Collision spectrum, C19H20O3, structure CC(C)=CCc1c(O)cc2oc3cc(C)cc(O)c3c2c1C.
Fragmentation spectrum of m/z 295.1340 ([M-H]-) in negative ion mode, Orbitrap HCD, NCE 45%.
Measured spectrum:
>30%: m/z 225.0551 [C14H9O3-], 239.0706 [C15H11O3-]
5-30%: m/z 211.0760 [C14H11O2-], 226.0630 [C14H10O3-], 240.0785 [C15H12O3-], 251.0704, 252.0780, 295.1325 [C19H19O3-]
